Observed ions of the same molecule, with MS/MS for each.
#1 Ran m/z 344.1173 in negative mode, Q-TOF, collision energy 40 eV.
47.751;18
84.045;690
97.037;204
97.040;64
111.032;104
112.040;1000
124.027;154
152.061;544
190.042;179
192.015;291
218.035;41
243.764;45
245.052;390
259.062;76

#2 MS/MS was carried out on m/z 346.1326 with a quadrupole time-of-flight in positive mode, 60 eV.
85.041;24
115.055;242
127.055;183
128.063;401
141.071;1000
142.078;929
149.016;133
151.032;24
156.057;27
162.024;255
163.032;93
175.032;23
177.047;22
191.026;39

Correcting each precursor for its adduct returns 345.1246 from 344.1173 as [M-H]-, 345.1253 from 346.1326 as [M+H]+.
What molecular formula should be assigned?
C18H20ClN3O2
Peak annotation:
from the [M+H]+ precursor, 162.024 C10H7Cl+; 142.078 C11H10+; 141.071 C11H9+; 128.063 C10H8+; 115.055 C9H7+
Name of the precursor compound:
4-(3-chlorophenyl)-N-(5-ethyl-3-methyl-1,2-oxazol-4-yl)-1,2,3,6-tetrahydropyridine-1-carboxamide
Propose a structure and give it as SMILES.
CCc1onc(C)c1NC(=O)N1CC=C(c2cccc(Cl)c2)CC1
